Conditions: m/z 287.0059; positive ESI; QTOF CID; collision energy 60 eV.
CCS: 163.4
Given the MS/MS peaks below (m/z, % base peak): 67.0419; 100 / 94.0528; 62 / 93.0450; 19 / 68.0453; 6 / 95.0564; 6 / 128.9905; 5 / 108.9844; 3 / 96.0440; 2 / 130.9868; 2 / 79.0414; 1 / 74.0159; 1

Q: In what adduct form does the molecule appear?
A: [M+H]+
Q: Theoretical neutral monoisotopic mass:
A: 285.9979
Q: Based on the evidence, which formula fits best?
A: C11H8ClFN2O2S
Q: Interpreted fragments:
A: 128.9905 C6H3ClF+; 94.0528 C5H6N2+; 93.0450 C5H5N2+
Q: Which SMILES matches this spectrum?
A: O=S(=O)(Nc1ccncc1)c1cc(F)cc(Cl)c1
